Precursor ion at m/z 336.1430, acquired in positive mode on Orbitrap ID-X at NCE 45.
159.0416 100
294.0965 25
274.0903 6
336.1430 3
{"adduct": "[M+H]+", "candidate_formulas": "C16H16F3N5 (-0.2 ppm), C9H24F2N5O2PS (+0.3 ppm), C9H23ClFN5O5 (-4.3 ppm), C8H23F2N7OS2 (-4.9 ppm); 24 CHNOPSFCl formulas within 5 ppm", "formula": "C16H16F3N5", "fragments": "294.0965 C13H11F3N5+, 274.0903 C13H10F2N5+, 159.0416 C8H6F3+", "class": "Organoheterocyclic compounds > Imidazopyrimidines > Purines and purine derivatives", "smiles": "CC(C)n1cnc2c(NCc3cccc(C(F)(F)F)c3)ncnc21", "name": "Longdaysin"}
